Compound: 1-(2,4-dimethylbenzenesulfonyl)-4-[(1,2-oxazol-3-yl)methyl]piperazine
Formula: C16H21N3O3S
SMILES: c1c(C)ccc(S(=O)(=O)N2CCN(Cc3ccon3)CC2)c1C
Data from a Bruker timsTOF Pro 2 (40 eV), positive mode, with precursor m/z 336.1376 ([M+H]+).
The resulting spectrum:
Ion m/z,I [%],assignment
83.037,36,C4H5NO+
83.061,19,C4H7N2+
84.068,26,C4H8N2+
85.076,48,C4H9N2+
97.076,87,C5H9N2+
99.092,13,C5H11N2+
105.070,31,C8H9+
110.048,10,C5H6N2O+
121.076,13,C7H9N2+
125.071,34,C6H9N2O+
138.103,11,C7H12N3+
267.117,100,C13H19N2O2S+
CCS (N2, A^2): 178.0
